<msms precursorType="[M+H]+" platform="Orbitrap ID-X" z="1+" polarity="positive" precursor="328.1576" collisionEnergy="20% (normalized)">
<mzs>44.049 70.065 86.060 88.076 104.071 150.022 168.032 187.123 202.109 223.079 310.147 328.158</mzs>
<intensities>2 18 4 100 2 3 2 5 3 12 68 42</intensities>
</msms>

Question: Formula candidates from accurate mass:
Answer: C16H25NO4S (-0.3 ppm), C16H23ClFN3O (-3.2 ppm), C11H20F3N5O3 (-4.6 ppm); 18 CHNOPSFCl formulas within 5 ppm
Question: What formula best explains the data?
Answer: C16H25NO4S
Question: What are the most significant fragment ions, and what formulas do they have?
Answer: 310.147 C16H24NO3S+, 223.079 C12H15O2S+, 88.076 C4H10NO+, 86.060 C4H8NO+, 70.065 C4H8N+
Question: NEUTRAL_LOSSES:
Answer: H2O (water) to 310.147
Question: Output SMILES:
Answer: O=S(=O)(c1ccc(C2CCCCC2)cc1)N(CCO)CCO
